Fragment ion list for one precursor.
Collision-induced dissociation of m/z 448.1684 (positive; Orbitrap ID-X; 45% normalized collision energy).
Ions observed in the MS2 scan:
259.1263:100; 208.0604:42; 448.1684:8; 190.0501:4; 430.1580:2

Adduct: [M+H]+
Formula: C25H25N3O3S
Smiles: O=c1[nH]c2c(cc1C(=O)Nc1nc(-c3ccc4c(c3)CCCC4)c(CC)s1)C(=O)CCC2
